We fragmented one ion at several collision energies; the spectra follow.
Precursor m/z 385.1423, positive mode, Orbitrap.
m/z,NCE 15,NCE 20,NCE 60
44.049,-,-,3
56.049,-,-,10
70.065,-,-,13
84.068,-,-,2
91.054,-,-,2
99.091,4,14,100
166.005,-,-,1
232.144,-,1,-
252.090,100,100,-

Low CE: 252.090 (C12H15ClN3O+) most intense. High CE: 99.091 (C5H11N2+) most intense.
Question: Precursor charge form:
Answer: [M+H]+
Question: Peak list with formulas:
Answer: 252.090 C12H15ClN3O+; 99.091 C5H11N2+; 70.065 C4H8N+
Question: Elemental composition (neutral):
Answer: C20H21ClN4O2
Question: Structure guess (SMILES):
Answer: O=C(NCc1ccccc1)N1CCN(Cc2nc3cc(Cl)ccc3o2)CC1
